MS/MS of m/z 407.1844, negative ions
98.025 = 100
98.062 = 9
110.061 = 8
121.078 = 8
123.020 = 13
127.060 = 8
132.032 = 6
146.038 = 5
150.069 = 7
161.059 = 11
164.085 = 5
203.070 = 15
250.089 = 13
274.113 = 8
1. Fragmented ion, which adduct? [M+HCOO]-
2. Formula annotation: C17H23FN6O2
3. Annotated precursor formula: C18H24FN6O4-
4. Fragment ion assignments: 274.113 C13H13FN5O-; 110.061 C6H8NO-; 98.062 C5H8NO-; 98.025 C4H4NO2-
5. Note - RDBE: 9
6. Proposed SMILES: CCN1C(=O)CC(C(=O)NCc2cnn(CCF)c2)C1c1nccn1C
7. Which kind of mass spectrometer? Bruker timsTOF Pro 2
8. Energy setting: 60 eV
9. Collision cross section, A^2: 194.2
